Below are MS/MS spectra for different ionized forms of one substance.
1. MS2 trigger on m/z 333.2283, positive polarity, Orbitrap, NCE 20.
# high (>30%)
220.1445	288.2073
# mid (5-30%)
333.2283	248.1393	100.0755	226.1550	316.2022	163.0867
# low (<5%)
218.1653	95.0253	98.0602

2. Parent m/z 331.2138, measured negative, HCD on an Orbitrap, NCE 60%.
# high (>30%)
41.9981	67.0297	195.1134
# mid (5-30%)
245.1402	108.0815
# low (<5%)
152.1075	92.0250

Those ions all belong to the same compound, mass 332.2210 from 333.2283 as [M+H]+; 332.2211 from 331.2138 as [M-H]-.
{"formula": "C18H28N4O2", "fragments": "from the [M+H]+ precursor, 316.2022 C18H26N3O2+; 288.2073 C17H26N3O+; 248.1393 C13H18N3O2+; 220.1445 C12H18N3O+; 100.0755 C5H10NO+", "smiles": "CC1(C)CCC(NC(=O)c2ccnn2C2CCCC2)(C(N)=O)CC1"}
